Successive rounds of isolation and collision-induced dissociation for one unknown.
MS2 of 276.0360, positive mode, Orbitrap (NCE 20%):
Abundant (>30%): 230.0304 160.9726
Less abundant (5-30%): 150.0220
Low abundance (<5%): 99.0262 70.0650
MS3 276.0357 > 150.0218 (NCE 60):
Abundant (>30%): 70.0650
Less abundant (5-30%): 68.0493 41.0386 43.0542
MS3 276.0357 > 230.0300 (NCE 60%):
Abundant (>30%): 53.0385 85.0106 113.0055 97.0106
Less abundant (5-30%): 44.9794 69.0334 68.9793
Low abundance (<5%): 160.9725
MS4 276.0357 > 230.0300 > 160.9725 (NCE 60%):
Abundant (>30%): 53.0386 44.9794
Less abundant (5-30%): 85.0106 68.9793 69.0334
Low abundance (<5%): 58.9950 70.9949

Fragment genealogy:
C10H14NO4S2+ -(C6H6OS)-> C4H8NO3S+
C10H14NO4S2+ -(CH2O2)-> C9H12NO2S2+ -(C4H7N)-> C5H5O2S2+
{"adduct": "[M+H]+", "formula": "C10H13NO4S2", "name": "1-[(5-methylthiophen-2-yl)sulfonyl]pyrrolidine-2-carboxylic acid", "smiles": "Cc1ccc(S(=O)(=O)N2CCCC2C(=O)O)s1"}
